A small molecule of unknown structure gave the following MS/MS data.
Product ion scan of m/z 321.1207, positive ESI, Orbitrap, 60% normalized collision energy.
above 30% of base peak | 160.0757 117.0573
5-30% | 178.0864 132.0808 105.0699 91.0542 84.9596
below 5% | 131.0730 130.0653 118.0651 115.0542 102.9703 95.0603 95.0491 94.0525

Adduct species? [M+H]+. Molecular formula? C17H15F3N2O. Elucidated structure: CC1(C)Nc2ccccc2C(=O)N1c1cccc(C(F)(F)F)c1. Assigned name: 2,2-Dimethyl-3-[3-(trifluoromethyl)phenyl]-2,3-dihydro-4(1H)-quinazolinone.
